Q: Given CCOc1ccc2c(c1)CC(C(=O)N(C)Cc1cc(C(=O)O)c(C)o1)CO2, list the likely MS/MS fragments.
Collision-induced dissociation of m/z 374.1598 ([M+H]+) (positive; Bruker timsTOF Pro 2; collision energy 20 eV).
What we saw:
121.0289 / 6
139.0390 / 100
177.0908 / 10
205.0868 / 5
236.1278 / 40
248.1279 / 6
356.1498 / 14
374.1605 / 33
CCS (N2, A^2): 265.9
